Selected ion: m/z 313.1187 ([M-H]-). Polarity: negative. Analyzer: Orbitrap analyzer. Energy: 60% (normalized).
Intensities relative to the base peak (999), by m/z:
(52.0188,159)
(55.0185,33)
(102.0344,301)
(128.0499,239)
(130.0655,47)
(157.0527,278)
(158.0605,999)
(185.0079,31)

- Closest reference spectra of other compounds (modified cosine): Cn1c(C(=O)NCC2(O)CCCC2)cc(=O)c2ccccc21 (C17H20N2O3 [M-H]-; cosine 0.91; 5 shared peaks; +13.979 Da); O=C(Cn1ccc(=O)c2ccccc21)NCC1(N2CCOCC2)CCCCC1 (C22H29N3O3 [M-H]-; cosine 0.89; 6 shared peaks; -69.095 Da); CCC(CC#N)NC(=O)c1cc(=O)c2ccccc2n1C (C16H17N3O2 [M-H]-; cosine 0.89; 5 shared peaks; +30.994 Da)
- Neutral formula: C17H18N2O4
- Which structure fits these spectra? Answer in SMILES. Cn1c(C(=O)N2CCCC(C(=O)O)C2)cc(=O)c2ccccc21
